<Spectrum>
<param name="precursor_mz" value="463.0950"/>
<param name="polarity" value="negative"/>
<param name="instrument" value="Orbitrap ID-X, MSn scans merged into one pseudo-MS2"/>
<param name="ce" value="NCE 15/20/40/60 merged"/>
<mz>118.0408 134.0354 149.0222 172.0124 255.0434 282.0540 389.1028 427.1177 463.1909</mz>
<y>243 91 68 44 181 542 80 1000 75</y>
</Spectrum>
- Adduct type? [M-H]-
- Calc. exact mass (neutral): 464.1031
- Possible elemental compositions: C16H19ClF2N6O6 (0.0 ppm), C22H18Cl2N8 (-1.9 ppm), C17H29Cl2F2N2O2PS (-2.1 ppm), C17H30Cl2O8S (-3.4 ppm), C19H19Cl2FN8O (-4.3 ppm); 208 CHNOPSFCl formulas within 5 ppm
- Anyone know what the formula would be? C22H18Cl2N8
- Putative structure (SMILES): n1c(NCCNc2ccc(C#N)cn2)ncc(-c2ncc(C)[nH]2)c1-c1ccc(Cl)cc1Cl
